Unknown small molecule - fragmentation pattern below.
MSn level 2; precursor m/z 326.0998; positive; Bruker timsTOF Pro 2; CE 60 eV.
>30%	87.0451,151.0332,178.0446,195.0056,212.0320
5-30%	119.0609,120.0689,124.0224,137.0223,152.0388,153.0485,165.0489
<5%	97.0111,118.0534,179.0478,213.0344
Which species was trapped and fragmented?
[M+H]+
Formula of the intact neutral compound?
C14H19N3O2S2
Write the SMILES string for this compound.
c12c(N)nc(SCCCC(=O)OCC)nc1sc(C)c2C
What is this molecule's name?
ethyl 4-({4-amino-5,6-dimethylthieno[2,3-d]pyrimidin-2-yl}sulfanyl)butanoate
